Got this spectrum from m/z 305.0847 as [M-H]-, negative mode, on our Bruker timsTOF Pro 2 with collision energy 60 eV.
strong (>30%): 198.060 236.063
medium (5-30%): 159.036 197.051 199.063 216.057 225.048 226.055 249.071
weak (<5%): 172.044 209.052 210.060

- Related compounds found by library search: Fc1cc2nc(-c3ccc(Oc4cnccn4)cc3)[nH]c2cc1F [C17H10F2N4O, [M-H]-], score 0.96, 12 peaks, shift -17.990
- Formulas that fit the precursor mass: C17H11FN4O (+0.9 ppm), C14H20F2OS2 (-1.3 ppm), C11H21F3O2S2 (-5.0 ppm), C10H16FN4O4P (+8.7 ppm); 52 CHNOPSFCl formulas within 10 ppm
- Elemental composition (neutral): C17H11FN4O
- Annotate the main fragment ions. 226.055 C13H7FN2O-, 225.048 C13H6FN2O-, 210.060 C13H7FN2-, 198.060 C12H7FN2-, 197.051 C12H6FN2-
- Molecular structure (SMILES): Fc1ccc2nc(-c3ccc(Oc4cnccn4)cc3)[nH]c2c1
